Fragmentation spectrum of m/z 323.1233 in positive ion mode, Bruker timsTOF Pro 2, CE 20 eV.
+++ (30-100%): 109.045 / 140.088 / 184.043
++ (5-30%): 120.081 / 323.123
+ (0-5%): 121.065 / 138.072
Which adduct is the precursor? [M+H]+
Computed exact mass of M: 322.1151
Assign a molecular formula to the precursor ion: C16H20FN2O2S+
Which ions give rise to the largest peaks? 184.043 C8H10NO2S+, 140.088 C8H11FN+, 109.045 C7H6F+
Indicative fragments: 109.045 = fluorobenzyl
Determine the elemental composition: C16H19FN2O2S
Elucidated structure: CC(c1ccc(S(N)(=O)=O)cc1)N(C)Cc1ccccc1F
